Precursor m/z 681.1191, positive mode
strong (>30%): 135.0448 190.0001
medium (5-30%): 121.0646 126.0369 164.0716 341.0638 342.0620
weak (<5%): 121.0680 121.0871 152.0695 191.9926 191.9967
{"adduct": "[2M+H]+", "neutral_mass": "340.0551", "formula": "C14H16N2O4S2", "fragments": "190.0001 C6H8NO2S2+; 164.0716 C9H10NO2+; 135.0448 C8H7O2+", "smiles": "CNS(=O)(=O)c1ccc(CNC(=O)c2cccc(OC)c2)s1", "instrument": "Bruker timsTOF Pro 2", "collision_energy": "40 eV", "ccs": "232.5"}
